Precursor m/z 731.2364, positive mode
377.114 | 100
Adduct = [2M+Na]+
Formula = C17H15FN6O2
Instrument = Bruker timsTOF Pro 2
Collision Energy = 40 eV
Ccs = 270.1
